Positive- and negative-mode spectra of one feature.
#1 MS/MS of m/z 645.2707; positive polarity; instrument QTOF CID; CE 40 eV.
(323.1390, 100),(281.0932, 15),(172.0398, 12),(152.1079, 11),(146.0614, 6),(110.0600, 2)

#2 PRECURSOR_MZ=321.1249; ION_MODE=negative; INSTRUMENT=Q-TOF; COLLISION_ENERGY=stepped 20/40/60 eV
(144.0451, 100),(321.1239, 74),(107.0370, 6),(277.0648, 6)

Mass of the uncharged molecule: 322.1317 from 645.2707 as [2M+H]+, 322.1322 from 321.1249 as [M-H]-.
{"formula": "C19H18N2O3", "fragments": "from the [2M+H]+ precursor, 323.1390 C19H19N2O3+; 281.0932 C16H13N2O3+; 172.0398 C10H6NO2+; 152.1079 C9H14NO+; 146.0614 C9H8NO+", "smiles": "CCCOc1cccc(NC(=O)c2c[nH]c(=O)c3ccccc23)c1"}
